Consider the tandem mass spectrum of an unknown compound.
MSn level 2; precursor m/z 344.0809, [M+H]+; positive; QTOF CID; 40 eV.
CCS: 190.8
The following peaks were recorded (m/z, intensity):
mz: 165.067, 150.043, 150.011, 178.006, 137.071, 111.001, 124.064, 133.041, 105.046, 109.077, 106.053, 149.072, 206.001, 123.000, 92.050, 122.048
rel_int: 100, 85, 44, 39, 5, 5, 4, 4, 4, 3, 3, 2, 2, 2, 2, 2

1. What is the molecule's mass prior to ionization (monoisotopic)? 343.0724
2. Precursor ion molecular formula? C17H15ClN3O3+
3. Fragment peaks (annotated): 178.006 C9H5ClNO+; 165.067 C8H9N2O2+; 150.011 C8H5ClN+
4. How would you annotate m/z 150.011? C8H5ClN+
5. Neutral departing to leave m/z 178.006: C8H10N2O2
6. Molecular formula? C17H14ClN3O3
7. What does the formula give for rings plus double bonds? 12
8. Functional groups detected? amide; methoxy; benzene ring; pyridine; aryl chloride
9. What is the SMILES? c1(Cl)cccc(-c2cc(C(=O)Nc3cc(C)cnc3OC)on2)c1
